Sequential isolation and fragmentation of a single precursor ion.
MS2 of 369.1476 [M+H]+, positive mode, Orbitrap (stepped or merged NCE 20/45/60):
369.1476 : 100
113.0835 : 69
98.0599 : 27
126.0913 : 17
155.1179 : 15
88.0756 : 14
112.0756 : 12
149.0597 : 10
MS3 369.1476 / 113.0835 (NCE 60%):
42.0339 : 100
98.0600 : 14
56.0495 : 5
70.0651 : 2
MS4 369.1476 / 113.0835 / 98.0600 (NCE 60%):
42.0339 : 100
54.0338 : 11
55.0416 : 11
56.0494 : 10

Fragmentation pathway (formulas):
C17H25N2O5S+, minus C11H14NO4S gives C6H11NO+, minus CH3 gives C5H8NO+
MolecularFormula:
C17H24N2O5S
Putative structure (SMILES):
O=S(=O)(c1cc(C)c(C)c(C(=O)O)c1)N1CCC2OCCN(C)C2C1
